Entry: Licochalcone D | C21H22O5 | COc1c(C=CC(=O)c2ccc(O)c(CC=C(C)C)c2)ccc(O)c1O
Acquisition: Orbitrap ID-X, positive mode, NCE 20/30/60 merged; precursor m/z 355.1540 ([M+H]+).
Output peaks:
69.070 253 C5H9+
133.029 999 C8H5O2+
135.044 409 C8H7O2+
150.031 478 C8H6O3+
151.039 232 C8H7O3+
175.112 740 C12H15O+
178.026 496 C9H6O4+
189.091 593 C12H13O2+
193.050 847 C10H9O4+
299.092 327 C17H15O5+
313.144 409 C19H21O4+
355.154 419 C21H23O5+
